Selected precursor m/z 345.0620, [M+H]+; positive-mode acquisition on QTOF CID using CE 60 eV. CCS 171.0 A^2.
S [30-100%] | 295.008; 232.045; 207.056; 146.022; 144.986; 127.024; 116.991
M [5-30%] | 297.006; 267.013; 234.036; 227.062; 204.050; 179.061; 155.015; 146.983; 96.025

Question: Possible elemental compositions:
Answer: C15H12ClF3N2O2 (+2.3 ppm), C13H9ClN8O2 (+3.0 ppm), C8H9ClF4N8O (+6.8 ppm), C12H21ClO5S2 (+8.2 ppm); 121 CHNOPSFCl formulas within 10 ppm
Question: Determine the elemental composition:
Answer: C15H12ClF3N2O2
Question: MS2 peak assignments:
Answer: 295.008 C13H6ClF2N2O2+, 207.056 C13H7N2O+, 146.022 C6H3F3N+
Question: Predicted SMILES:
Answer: COc1ccc(N(C)C(=O)c2cccnc2C(F)(F)F)cc1Cl
